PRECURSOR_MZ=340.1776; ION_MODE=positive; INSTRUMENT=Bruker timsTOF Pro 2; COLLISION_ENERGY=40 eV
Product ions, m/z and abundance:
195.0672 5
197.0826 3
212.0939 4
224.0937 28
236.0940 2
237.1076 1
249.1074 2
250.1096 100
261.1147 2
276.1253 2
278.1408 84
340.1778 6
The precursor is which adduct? [M+H]+
Anyone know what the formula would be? C18H21N5O2
Best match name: 2-{[1-(9-phenyl-9H-purin-6-yl)piperidin-3-yl]oxy}ethan-1-ol
Canonical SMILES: OCCOC1CCCN(c2ncnc3c2ncn3-c2ccccc2)C1
